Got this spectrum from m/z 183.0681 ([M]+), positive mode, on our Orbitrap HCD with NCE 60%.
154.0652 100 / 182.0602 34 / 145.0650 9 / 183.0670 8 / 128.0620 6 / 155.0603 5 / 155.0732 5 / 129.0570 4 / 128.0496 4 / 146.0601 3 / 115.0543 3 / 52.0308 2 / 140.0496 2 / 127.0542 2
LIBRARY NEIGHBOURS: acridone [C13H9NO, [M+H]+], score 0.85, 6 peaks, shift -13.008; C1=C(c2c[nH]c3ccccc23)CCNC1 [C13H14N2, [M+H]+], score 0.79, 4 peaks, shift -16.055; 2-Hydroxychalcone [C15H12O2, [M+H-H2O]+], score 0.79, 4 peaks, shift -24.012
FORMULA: C12H9NO
PRECURSOR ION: C12H9NO+
NEUTRAL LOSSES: CO (carbon monoxide) to 155.0732
SMILES: c1ccc2c(c1)Nc1ccccc1O2
NAME: Phenoxazine
